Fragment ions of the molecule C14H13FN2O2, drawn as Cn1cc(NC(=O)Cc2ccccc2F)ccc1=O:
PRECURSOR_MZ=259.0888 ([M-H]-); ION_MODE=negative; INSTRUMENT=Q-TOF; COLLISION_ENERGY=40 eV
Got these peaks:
109.0463 100 C7H6F-
131.0385 14
132.0485 6
154.0666 8
169.0404 4
195.0522 3
195.0576 8
224.0565 17
